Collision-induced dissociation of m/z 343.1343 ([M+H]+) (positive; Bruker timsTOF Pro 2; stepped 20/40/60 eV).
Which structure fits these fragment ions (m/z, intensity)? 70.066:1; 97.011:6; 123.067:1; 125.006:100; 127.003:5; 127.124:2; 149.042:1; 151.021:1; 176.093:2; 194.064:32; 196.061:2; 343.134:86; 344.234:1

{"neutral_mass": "342.1263", "precursor_ion": "C16H19N6OS+", "fragments": "194.064 C10H12NOS+; 125.006 C6H5OS+; 97.011 C5H5S+", "formula": "C16H18N6OS", "rdbe": "11", "smiles": "Cc1nc2cncc(N3CCN(C(=O)c4ccc(C)s4)CC3)n2n1"}
